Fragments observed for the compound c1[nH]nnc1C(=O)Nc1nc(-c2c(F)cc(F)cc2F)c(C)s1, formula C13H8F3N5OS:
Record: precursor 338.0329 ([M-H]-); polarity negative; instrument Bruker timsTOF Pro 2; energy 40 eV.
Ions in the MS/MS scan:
{"peakList": [[187.998,27],[196.004,63],[203.008,19],[208.002,54],[223.015,100],[230.054,65],[235.014,11],[242.020,26],[243.004,10],[243.022,43],[262.027,46],[267.023,11]]}
CCS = 175.5
